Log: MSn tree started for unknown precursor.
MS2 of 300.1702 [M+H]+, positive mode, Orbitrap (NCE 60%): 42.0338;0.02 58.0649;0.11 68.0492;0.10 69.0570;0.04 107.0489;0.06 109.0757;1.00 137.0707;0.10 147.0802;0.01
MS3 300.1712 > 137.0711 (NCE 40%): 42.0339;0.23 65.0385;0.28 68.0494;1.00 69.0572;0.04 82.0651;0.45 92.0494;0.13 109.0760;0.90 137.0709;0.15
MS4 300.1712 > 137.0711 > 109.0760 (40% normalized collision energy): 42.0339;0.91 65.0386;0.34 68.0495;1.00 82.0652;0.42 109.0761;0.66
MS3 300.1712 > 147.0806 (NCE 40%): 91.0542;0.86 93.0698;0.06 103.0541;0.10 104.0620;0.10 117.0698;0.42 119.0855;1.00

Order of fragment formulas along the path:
C17H22N3O2+ -(C10H13NO)-> C7H9N2O+ -(CO)-> C6H9N2+
C17H22N3O2+ -(C7H11N3O)-> C10H11O+
What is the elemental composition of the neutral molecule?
C17H21N3O2
Report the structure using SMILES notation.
[nH]1nc(C)c(CC(=O)N2Cc3ccccc3OC(C)C2)c1C
